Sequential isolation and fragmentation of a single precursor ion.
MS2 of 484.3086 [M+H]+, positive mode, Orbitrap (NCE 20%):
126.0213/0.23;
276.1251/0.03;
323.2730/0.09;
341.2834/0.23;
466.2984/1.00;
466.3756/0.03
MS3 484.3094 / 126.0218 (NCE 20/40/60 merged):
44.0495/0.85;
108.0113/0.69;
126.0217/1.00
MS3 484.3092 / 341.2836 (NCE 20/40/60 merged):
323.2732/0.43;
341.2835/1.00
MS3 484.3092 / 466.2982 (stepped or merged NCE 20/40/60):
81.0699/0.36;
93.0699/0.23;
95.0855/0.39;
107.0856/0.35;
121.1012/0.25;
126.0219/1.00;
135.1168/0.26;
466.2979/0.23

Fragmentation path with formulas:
C26H46NO5S+, minus C24H38O2 gives C2H8NO3S+
C26H46NO5S+, minus C2H9NO4S gives C24H37O+
C26H46NO5S+, minus H2O gives C26H44NO4S+
{"formula": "C26H45NO5S", "np_class": "Terpenoids / Steroids / Cholane steroids", "name": "Taurolithocholic acid", "smiles": "CC(CCC(=O)NCCS(=O)(=O)O)C1CCC2C3CCC4CC(O)CCC4(C)C3CCC12C", "reported_from": "Homo sapiens"}
